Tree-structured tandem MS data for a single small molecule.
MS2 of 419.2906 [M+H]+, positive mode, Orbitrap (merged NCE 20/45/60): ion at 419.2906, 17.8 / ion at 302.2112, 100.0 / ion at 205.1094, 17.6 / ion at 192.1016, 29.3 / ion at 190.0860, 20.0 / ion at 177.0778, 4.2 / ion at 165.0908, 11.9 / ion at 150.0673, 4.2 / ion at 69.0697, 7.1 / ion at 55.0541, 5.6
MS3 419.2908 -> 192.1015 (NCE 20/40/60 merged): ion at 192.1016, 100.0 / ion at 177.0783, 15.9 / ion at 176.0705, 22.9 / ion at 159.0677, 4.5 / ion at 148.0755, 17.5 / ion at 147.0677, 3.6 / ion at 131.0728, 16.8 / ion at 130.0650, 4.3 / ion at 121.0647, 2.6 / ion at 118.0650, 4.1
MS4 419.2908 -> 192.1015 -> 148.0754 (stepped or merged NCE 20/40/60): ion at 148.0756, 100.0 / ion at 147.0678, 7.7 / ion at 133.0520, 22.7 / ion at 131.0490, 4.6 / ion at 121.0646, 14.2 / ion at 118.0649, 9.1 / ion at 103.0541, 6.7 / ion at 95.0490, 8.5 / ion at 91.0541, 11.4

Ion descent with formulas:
C24H39N2O4+ -(C13H25NO2)-> C11H14NO2+ -(C2H4O)-> C9H10NO+
Q: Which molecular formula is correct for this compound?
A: C24H38N2O4
Q: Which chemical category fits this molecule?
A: Organic acids and derivatives / Carboxylic acids and derivatives
Q: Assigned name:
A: Valbenazine
Q: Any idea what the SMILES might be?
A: COc1cc2c(cc1OC)C1CC(OC(=O)C(N)C(C)C)C(CC(C)C)CN1CC2
